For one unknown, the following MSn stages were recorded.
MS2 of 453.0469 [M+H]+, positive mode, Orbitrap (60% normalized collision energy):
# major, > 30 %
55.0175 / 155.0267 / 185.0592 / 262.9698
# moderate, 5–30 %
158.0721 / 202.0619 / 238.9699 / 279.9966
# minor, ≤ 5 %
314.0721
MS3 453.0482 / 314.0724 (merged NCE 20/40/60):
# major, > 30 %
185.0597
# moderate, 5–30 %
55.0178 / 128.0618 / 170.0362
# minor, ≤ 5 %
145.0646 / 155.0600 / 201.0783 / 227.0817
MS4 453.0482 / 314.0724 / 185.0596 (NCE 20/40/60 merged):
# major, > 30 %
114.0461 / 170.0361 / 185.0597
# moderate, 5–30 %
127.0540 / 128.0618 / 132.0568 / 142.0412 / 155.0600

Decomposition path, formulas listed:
C19H22BrN2O4S+, minus C3H8BrO gives C16H14N2O3S+
Formula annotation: C19H21BrN2O4S. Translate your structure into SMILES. C1CSC2=NC(C)=C(C(=O)OC(C)C)C(c3cc(Br)ccc3OC)N2C1=O.
